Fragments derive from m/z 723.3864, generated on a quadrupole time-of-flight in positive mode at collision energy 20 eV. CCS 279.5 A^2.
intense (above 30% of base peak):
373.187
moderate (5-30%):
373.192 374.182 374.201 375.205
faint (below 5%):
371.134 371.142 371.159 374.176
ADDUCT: [2M+Na]+
FORMULA: C22H26N2O2
